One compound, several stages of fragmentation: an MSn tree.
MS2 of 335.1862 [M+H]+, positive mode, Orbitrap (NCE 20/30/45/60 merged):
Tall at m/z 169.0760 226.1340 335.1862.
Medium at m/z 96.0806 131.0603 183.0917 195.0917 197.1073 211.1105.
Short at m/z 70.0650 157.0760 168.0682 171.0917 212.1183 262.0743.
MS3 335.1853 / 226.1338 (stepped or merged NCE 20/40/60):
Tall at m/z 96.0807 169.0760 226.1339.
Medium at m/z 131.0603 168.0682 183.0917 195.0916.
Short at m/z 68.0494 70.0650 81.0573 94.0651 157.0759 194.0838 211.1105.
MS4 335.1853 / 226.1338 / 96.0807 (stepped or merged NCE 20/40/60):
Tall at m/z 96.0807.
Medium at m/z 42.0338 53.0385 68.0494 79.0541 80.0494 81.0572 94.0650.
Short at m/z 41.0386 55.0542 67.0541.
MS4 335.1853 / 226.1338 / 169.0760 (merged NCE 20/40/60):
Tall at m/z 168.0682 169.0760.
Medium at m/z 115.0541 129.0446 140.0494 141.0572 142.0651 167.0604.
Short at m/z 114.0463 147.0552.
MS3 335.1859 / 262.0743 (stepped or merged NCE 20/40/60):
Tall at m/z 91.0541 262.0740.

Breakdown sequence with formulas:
C20H23N4O+, minus C6H7NO gives C14H16N3+, minus C8H6N2 gives C6H10N+
C20H23N4O+, minus C6H7NO gives C14H16N3+, minus C3H7N gives C11H9N2+
1. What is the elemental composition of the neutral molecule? C20H22N4O
2. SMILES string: c1cnc2nc(C3CCN(Cc4cc(C5CC5)on4)CC3)ccc2c1
